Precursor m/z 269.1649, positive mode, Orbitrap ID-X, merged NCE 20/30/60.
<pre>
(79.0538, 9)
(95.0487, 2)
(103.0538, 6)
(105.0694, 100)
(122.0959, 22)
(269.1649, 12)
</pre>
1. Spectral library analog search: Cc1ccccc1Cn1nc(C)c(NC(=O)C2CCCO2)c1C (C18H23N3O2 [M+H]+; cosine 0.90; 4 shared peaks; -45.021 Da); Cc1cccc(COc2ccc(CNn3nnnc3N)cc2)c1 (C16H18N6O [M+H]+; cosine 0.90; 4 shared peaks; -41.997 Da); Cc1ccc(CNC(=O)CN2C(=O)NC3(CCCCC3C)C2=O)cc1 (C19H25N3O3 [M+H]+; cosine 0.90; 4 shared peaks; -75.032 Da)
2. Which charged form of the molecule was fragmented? [M+H]+
3. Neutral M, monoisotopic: 268.1576
4. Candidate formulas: C17H20N2O (+0.2 ppm), C9H22ClFN6 (-0.8 ppm), C14H21FN2O2 (-4.0 ppm); 5 CHNOPSFCl formulas within 5 ppm
5. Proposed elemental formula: C17H20N2O
6. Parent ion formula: C17H21N2O+
7. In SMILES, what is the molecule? O=C(NCCc1ccccc1)NCCc1ccccc1
8. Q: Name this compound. 1,3-Diphenethylurea
